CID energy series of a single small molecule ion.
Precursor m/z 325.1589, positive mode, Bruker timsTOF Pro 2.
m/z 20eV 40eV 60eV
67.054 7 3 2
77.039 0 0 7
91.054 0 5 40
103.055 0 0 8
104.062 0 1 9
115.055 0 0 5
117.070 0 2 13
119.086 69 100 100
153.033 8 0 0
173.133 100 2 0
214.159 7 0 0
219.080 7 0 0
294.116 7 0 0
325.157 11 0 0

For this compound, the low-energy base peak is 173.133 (C13H17+) and the high-energy base peak is 119.086 (C9H11+).
ADDUCT	[M+H]+
FORMULA	C16H24N2O3S
SMILES	CNS(=O)(=O)CC(=O)NCC1(c2ccc(C)c(C)c2)CCC1
